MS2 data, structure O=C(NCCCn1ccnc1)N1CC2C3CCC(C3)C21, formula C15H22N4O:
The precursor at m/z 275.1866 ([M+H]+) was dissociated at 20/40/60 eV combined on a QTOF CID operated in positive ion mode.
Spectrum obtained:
207.150=100% [C12H19N2O+]; 275.187=25% [C15H23N4O+]; 113.071=25% [C5H9N2O+]; 79.054=21% [C6H7+]; 150.092=21% [C9H12NO+]; 101.071=11% [C4H9N2O+]; 107.086=11% [C8H11+]; 179.118=7% [C10H15N2O+]; 85.040=7% [C3H5N2O+]; 77.039=6% [C6H5+]; 122.097=2% [C8H12N+]
CCS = 170.6
